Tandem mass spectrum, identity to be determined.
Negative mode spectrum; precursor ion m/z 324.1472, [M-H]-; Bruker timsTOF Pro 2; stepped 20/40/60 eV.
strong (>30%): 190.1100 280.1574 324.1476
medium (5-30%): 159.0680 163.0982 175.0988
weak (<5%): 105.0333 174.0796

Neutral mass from [M-H]-: 324.1472 + 1.0073 = 325.1545 Da.
formula_candidates=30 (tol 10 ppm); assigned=C17H19N5O2; error=+1.9 ppm; rdbe=11
Peak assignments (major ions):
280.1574 C16H18N5-, loss of carbon dioxide (CO2)
190.1100 C9H12N5-, loss of C8H6O2
175.0988 C9H11N4-, loss of C8H7NO2
163.0982 C8H11N4-, loss of C9H7NO2
159.0680 C8H7N4-, loss of C9H11NO2
105.0333 C7H5O-, loss of C10H13N5O
Our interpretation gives 4-[({3-tert-butyl-[1,2,4]triazolo[4,3-b]pyridazin-6-yl}amino)methyl]benzoic acid (C17H19N5O2): CC(C)(C)c1nnc2ccc(NCc3ccc(C(=O)O)cc3)nn12
